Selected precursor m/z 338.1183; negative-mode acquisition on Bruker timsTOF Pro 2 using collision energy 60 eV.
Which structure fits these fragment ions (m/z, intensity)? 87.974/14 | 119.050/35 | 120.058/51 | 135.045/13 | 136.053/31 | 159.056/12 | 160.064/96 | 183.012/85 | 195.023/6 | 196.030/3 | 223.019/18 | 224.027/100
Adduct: [M-H]-
Fragments: 183.012 C8H7O3S-; 120.058 C6H6N3-; 119.050 C8H7O-
Formula: C15H21N3O4S
Rdbe: 7
Groups: methoxy; sulfonamide; benzene ring
Smiles: n1nc(C(C)(C)C)oc1NS(=O)(=O)c1cc(C)c(OC)c(C)c1
Name: N-(5-tert-butyl-1,3,4-oxadiazol-2-yl)-4-methoxy-3,5-dimethylbenzene-1-sulfonamide
